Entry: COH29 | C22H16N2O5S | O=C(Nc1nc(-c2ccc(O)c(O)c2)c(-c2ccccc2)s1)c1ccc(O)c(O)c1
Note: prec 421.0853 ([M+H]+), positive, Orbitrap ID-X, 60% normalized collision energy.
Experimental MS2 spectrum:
**high (> 30 %)** 137.0232 [C7H5O3+] / 285.0692 [C15H13N2O2S+]
**mid (5–30 %)** 81.0334 [C5H5O+] / 109.0283 [C6H5O2+] / 127.0388 / 137.0345 / 180.0808 / 197.0419 / 198.0911 / 208.0758 / 210.0676 / 225.0369 / 226.0863
**low (≤ 5 %)** 117.0573 / 181.0648 / 199.0753
